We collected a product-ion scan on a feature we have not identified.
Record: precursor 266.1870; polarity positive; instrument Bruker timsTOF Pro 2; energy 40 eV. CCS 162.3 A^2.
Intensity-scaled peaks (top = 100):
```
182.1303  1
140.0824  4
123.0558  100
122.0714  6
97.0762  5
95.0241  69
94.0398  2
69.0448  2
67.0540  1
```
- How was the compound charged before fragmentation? [M+H]+
- For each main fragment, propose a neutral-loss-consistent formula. 140.0824 C6H10N3O+, 123.0558 C6H7N2O+, 122.0714 C6H8N3+, 97.0762 C5H9N2+, 95.0241 C4H3N2O+
- What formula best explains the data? C14H23N3O2
- Compound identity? 1-ethyl-N-(oxan-4-yl)-N-(propan-2-yl)-1H-pyrazole-4-carboxamide
- Which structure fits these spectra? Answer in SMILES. CCn1cc(C(=O)N(C(C)C)C2CCOCC2)cn1
